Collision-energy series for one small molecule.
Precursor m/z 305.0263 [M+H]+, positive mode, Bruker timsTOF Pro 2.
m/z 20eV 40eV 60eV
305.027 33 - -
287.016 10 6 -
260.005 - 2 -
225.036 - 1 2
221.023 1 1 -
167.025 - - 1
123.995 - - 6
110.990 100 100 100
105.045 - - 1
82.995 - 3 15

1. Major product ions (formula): 110.990 C5H3OS+, 82.995 C4H3S+
2. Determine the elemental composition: C13H9ClN4OS
3. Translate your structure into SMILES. c1(NC(=O)c2cccs2)cc(Cl)ccc1-n1cncn1
